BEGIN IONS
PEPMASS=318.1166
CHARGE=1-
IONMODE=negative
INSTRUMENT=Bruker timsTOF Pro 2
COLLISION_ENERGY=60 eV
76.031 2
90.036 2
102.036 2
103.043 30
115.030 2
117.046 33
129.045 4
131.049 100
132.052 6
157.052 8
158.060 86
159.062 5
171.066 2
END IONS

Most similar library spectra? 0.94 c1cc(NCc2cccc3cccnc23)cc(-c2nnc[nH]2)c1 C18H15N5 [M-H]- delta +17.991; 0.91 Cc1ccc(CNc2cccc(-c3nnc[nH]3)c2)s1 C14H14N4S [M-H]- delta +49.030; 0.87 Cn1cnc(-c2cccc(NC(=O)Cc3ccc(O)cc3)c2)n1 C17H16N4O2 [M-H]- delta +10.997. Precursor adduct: [M-H]-. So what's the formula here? C18H14FN5. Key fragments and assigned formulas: 158.060 C8H6N4-, 157.052 C8H5N4-, 129.045 C8H5N2-. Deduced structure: Fc1cc(CNc2cccc(-c3nnc[nH]3)c2)c2ncccc2c1.
